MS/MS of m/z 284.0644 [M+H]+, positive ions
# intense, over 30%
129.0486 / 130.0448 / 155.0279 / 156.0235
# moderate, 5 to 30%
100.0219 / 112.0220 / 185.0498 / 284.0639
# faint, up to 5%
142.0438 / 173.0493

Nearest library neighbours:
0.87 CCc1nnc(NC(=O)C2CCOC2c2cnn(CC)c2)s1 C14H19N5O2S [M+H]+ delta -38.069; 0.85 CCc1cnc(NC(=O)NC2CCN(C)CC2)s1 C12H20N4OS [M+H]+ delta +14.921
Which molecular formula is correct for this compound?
C10H13N5OS2
For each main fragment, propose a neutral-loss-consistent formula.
156.0235 C5H6N3OS+; 155.0279 C6H7N2OS+; 129.0486 C5H9N2S+
Best-matching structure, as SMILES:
CCc1nnc(NC(=O)NCc2cnc(C)s2)s1
MS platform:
Bruker timsTOF Pro 2
Energy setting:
20 eV
